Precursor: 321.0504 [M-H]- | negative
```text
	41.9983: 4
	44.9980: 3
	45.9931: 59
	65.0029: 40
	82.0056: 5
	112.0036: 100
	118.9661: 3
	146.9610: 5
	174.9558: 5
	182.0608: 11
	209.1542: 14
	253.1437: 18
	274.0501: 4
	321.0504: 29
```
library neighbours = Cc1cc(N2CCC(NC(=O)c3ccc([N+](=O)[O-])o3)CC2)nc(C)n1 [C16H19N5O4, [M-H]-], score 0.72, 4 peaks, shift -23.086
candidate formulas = C12H19ClN2O2S2 (+0.1 ppm), C9H20ClO8P (-2.3 ppm), C11H15ClN2O7 (+2.8 ppm), C9H17ClF2N2O4S (+3.5 ppm), C17H10N2O5 (-4.0 ppm); 50 CHNOPSFCl formulas within 5 ppm
formula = C17H10N2O5
smiles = O=C(Nc1ccc2c(c1)oc1ccccc12)c1ccc([N+](=O)[O-])o1
instrument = Orbitrap ID-X, MSn scans merged into one pseudo-MS2
collision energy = stepped or merged NCE 20/30/40/60
